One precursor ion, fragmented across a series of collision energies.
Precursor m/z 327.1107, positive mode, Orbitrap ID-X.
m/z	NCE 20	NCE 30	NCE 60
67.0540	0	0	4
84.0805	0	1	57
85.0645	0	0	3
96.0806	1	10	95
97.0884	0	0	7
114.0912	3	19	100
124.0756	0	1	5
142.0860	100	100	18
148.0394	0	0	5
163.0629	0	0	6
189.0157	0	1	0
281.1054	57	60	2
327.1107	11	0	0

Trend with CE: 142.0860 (C7H12NO2+) dominant early, 114.0912 (C6H12NO+) dominant late.
ADDUCT	[M+H]+
FRAGMENTS	281.1054 C14H18ClN2O2+; 142.0860 C7H12NO2+; 114.0912 C6H12NO+; 96.0806 C6H10N+; 84.0805 C5H10N+
FORMULA	C15H19ClN2O4
SMILES	c1cc(NC(=O)CN2CCCC2(C)C(=O)O)cc(Cl)c1OC
